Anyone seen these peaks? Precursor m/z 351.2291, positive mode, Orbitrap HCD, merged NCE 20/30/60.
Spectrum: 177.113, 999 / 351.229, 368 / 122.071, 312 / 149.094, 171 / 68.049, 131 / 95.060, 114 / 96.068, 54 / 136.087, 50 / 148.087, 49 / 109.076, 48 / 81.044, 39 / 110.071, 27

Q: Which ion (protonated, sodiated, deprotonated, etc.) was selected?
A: [M+H]+
Q: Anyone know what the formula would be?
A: C20H26N6
Q: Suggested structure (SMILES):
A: n1(C2CN(Cc3nnc4n3CCC4)C2)c(C(C)(C)C)nc2ccccc21
